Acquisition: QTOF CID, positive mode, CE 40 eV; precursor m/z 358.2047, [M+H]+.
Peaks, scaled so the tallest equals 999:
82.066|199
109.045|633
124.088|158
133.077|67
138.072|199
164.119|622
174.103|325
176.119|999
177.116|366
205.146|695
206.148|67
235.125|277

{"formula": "C19H24FN5O", "precursor_ion": "C19H25FN5O+", "fragments": "235.125 C13H16FN2O+; 138.072 C8H9FN+; 109.045 C7H6F+", "name": "2-{2-[6-(dimethylamino)pyridazin-3-yl]pyrrolidin-1-yl}-N-[(2-fluorophenyl)methyl]acetamide", "smiles": "CN(C)c1ccc(C2CCCN2CC(=O)NCc2ccccc2F)nn1"}
